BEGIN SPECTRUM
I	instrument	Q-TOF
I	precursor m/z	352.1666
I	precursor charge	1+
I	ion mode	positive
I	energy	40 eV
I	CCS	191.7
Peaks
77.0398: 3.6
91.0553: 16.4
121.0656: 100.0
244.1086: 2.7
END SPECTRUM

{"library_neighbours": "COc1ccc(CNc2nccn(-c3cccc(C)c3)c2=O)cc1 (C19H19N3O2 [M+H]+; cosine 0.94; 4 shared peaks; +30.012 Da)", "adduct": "[M+H]+", "formula": "C20H21N3O3", "precursor_ion": "C20H22N3O3+", "fragments": "121.0656 C8H9O+, 91.0553 C7H7+, 77.0398 C6H5+", "name": "1-(4-ethoxyphenyl)-3-{[(3-methoxyphenyl)methyl]amino}-1,2-dihydropyrazin-2-one", "smiles": "CCOc1ccc(-n2ccnc(NCc3cccc(OC)c3)c2=O)cc1"}
